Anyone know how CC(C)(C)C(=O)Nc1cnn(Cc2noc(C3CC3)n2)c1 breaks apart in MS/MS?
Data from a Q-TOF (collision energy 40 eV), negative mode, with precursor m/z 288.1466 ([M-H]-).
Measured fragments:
m/z (Th)	Abundance	Ion
82.0408	0.02	C3H4N3-
107.0362	0.07
108.0206	0.05	C4H2N3O-
109.0412	0.94	C5H5N2O-
119.0351	0.02	C5H3N4-
132.0553	0.02	C7H6N3-
133.0165	0.02
135.0291	0.02
147.0553	0.03	C8H7N2O-
148.0488	0.04
150.0666	0.05	C7H8N3O-
175.0619	1.00	C8H7N4O-
190.0366	0.23	C7H4N5O2-
193.1106	0.03
218.1305	0.03
261.1374	0.04	C13H17N4O2-
Ion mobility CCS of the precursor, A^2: 177.8
